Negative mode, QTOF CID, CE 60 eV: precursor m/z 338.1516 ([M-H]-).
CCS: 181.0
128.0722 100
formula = C19H21N3O3
precursor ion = C19H20N3O3-
smiles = O=C(O)C1CCN(C(=O)NCc2cccc(-c3ccccn3)c2)CC1
name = 1-({[3-(pyridin-2-yl)phenyl]methyl}carbamoyl)piperidine-4-carboxylic acid
